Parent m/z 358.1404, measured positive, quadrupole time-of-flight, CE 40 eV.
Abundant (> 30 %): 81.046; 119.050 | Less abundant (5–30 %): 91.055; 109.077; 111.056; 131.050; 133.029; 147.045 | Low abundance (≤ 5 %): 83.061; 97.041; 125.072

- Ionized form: [M+H]+
- Best-fit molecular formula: C18H19N3O5
- Translate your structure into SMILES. c1cccc2c1C(=O)OC(C(=O)N1CC(OCc3nc(CC)no3)C1)C2
